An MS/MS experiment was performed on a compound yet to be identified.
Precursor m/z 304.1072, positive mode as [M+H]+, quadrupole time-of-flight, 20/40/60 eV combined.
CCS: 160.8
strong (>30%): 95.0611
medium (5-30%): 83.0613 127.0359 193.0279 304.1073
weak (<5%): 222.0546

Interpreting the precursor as [M+H]+ gives M = 304.1072 - 1.0073, i.e. 303.0999 Da.
Elemental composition C13H13F4N3O (+1.5 ppm, RDBE 7), picked from 45 formulas within 10 ppm.
Taking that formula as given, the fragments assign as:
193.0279 C8H5F4O+, loss of C5H9N3
83.0613 C4H7N2+, loss of C9H7F4NO
Explained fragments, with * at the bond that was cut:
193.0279 *Cc1c(F)cccc1OC(F)(F)F
83.0613 *c1ccnn1C
Correct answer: Cn1nccc1CNCc1c(F)cccc1OC(F)(F)F with formula C13H13F4N3O
